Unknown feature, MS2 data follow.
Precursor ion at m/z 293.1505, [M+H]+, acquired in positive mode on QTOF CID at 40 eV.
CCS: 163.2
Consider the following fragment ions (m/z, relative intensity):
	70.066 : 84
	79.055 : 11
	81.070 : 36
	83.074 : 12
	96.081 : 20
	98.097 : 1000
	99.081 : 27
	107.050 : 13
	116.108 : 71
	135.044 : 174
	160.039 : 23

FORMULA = C15H20N2O4
SMILES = O=C(O)c1cccc(CNC(=O)N2CCCC(O)C2C)c1
